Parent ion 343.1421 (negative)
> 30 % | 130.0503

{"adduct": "[M-H]-", "formula": "C17H20N4O4", "fragments": "130.0503 C5H8NO3-", "rdbe": "10", "groups": "carboxylic acid; urea; benzene ring; morpholine; pyrazole", "smiles": "CCc1c(NC(=O)N2CCOC(C(=O)O)C2)cnn1-c1ccccc1", "instrument": "Bruker timsTOF Pro 2", "collision_energy": "40 eV", "ccs": "184.6"}
